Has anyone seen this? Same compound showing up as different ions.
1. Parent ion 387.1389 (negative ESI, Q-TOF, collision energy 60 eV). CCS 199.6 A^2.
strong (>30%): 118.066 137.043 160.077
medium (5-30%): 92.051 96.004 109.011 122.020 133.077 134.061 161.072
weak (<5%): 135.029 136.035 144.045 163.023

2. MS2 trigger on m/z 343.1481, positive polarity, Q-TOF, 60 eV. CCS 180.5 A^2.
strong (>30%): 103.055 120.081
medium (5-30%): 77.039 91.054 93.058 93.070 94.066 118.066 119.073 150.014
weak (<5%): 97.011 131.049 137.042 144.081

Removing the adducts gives 342.1407 from 387.1389 as [M+HCOO]-; 342.1408 from 343.1481 as [M+H]+.
1. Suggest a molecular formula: C19H22N2O2S
2. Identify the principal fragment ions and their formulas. from the [M+HCOO]- precursor, 160.077 C10H10NO-; 137.043 C8H9S-; 122.020 C7H6S-; 118.066 C8H8N-; 96.004 C5H4S-
3. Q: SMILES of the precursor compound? CC(=O)Nc1cccc(C(C)NC(=O)C2CC2c2ccc(C)s2)c1
